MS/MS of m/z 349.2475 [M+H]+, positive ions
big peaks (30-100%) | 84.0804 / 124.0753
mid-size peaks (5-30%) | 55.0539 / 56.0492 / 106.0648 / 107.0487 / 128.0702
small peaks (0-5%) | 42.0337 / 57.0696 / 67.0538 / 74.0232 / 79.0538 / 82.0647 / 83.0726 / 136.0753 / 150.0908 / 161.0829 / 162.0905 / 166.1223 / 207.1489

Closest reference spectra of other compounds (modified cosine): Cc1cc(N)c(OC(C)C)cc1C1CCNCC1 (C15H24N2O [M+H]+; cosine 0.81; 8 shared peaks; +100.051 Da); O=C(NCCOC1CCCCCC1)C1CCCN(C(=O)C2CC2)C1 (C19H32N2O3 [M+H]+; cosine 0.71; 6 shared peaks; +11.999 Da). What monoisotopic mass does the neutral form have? 348.2413. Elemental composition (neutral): C20H32N2O3. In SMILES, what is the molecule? O(c1cc(C2CCN(C(=O)OC(C)(C)C)CC2)c(C)cc1N)C(C)C. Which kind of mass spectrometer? Orbitrap ID-X. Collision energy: NCE 60.
